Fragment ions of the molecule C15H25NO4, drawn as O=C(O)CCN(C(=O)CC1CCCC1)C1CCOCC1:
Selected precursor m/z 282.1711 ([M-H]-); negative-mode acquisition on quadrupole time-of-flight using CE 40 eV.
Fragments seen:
210.149 : 100
180.141 : 14
172.097 : 27
152.108 : 38
126.095 : 10
125.098 : 12
Ion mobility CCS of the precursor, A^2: 183.6
